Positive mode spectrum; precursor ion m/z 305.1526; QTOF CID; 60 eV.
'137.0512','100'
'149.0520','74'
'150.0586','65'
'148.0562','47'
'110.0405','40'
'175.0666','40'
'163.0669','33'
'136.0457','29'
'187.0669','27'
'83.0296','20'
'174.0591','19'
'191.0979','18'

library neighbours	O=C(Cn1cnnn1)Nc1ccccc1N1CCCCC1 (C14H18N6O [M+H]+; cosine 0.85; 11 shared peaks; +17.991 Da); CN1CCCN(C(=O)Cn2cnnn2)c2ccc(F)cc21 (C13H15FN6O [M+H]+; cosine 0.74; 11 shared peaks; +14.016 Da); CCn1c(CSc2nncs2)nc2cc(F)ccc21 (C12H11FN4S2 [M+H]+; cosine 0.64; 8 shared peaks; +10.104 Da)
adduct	[M+H]+
neutral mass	304.1448
candidate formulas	C14H17FN6O (+1.8 ppm), C19H19F3 (+4.7 ppm), C9H20N8O2S (+7.7 ppm), C8H22ClFN6O3 (+9.0 ppm); 30 CHNOPSFCl formulas within 10 ppm
formula	C14H17FN6O
fragments	187.0669 C11H8FN2+, 175.0666 C10H8FN2+, 163.0669 C9H8FN2+, 150.0586 C8H7FN2+, 149.0520 C8H6FN2+, 148.0562 C9H7FN+, 137.0512 C7H6FN2+, 110.0405 C6H5FN+
rdbe	9
smiles	O=C(Cn1cnnn1)Nc1cc(F)ccc1N1CCCCC1
name	N-[5-fluoro-2-(piperidin-1-yl)phenyl]-2-(1H-1,2,3,4-tetrazol-1-yl)acetamide
